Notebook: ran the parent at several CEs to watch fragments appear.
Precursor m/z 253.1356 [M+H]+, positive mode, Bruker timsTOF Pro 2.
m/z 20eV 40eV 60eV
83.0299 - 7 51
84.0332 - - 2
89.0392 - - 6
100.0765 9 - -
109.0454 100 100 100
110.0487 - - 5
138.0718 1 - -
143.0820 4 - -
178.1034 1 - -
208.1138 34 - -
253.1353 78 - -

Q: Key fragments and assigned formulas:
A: 208.1138 C12H15FNO+; 109.0454 C7H6F+
Q: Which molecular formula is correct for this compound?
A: C13H17FN2O2
Q: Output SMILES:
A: CC1CN(Cc2ccccc2F)CC(C(N)=O)O1
